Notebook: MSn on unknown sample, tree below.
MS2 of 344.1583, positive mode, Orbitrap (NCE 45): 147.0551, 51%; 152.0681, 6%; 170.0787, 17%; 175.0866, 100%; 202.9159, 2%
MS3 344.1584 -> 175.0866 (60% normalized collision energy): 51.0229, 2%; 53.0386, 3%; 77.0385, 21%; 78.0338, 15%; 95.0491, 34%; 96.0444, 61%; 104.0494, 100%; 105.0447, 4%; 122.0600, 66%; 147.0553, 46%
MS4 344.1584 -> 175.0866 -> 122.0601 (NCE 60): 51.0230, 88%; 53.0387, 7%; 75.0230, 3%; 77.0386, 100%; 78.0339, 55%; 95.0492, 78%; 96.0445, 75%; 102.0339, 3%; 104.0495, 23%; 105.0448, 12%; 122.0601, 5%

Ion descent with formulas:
C16H21F3N3O2+ -(C6H10F3NO)-> C10H11N2O+ -(C3H3N)-> C7H8NO+
How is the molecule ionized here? [M+H]+. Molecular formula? C16H20F3N3O2. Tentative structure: O=C(Nc1ccc(C2CCC2)cn1)N1CCC(O)(C(F)(F)F)CC1.
